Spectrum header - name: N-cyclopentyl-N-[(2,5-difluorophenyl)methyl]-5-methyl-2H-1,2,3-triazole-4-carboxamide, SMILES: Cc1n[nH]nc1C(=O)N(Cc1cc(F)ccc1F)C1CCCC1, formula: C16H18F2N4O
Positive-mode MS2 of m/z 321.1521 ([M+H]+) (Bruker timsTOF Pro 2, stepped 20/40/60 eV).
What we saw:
strong (>30%): 127.036
medium (5-30%): 196.058 197.089 225.084 253.090 321.153
weak (<5%): 101.022 107.030 142.047 168.063 180.062
Ion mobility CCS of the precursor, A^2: 167.4
